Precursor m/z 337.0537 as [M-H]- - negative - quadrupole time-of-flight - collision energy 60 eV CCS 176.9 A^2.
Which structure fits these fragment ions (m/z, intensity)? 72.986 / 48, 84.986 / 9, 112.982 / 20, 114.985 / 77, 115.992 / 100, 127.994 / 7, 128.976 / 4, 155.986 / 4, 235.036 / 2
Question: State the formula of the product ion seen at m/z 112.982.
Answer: C3HN2OS-
Question: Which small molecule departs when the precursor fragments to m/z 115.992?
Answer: C12H12ClNO
Question: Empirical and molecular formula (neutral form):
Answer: C14H15ClN4O2S
Question: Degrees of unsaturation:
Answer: 9
Question: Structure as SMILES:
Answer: O=C(CSc1n[nH]c(=O)[nH]1)NC1(c2ccc(Cl)cc2)CCC1
